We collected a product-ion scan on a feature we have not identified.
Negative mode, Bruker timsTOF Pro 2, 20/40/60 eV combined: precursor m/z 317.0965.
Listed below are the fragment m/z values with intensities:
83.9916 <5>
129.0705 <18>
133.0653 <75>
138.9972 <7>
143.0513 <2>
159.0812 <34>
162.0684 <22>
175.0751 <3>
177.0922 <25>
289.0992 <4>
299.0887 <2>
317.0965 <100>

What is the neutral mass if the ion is [M-H]-? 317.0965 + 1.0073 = 318.1038 Da.
Exam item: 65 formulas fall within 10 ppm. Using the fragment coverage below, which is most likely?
C16H18N2O3S -0.1 ppm, 100%
C11H19ClN6OS +2.6 ppm, 99%
C10H19N6O2PS +3.1 ppm, 99%
C13H19FN2O4S -3.7 ppm, 100%
Fragment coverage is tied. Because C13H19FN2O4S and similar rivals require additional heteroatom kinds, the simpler C16H18N2O3S is chosen (-0.1 ppm; RDBE 9).
Fragment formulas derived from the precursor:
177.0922 C11H13O2-, loss of C5H4N2OS
162.0684 C10H10O2-, loss of C6H7N2OS
159.0812 C11H11O-, loss of C5H6N2O2S
138.9972 C5H3N2OS-, loss of C11H14O2
133.0653 C9H9O-, loss of C7H8N2O2S
129.0705 C10H9-, loss of C6H8N2O3S
83.9916 C3H2NS-, loss of C13H15NO3
Observed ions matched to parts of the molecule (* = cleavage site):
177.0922 *C1(c2ccc(OC)cc2)CC(O)C1
162.0684 *Oc1ccc(C2(*)CC(O)C2)cc1
159.0812 *C1CC(*)(c2ccc(OC)cc2)C1
138.9972 *C(=O)NCc1nccs1
Identification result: (1r,3r)-3-hydroxy-1-(4-methoxyphenyl)-N-[(1,3-thiazol-2-yl)methyl]cyclobutane-1-carboxamide (C16H18N2O3S) with SMILES COc1ccc(C2(C(=O)NCc3nccs3)CC(O)C2)cc1.
